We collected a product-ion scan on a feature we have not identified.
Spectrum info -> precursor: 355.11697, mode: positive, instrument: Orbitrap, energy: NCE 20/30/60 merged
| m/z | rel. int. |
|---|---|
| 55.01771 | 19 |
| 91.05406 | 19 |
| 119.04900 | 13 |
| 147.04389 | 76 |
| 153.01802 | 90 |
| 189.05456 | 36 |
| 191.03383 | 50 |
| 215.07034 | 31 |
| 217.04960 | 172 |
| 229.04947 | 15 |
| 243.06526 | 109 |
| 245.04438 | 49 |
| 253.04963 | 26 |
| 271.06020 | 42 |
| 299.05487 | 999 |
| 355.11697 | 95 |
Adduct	[M+H]+
Formula	C20H18O6
Groups	phenol; benzene ring; prenyl
Name	Licoisoflavone A
Smiles	CC(C)=CCc1c(O)ccc(-c2coc3cc(O)cc(O)c3c2=O)c1O
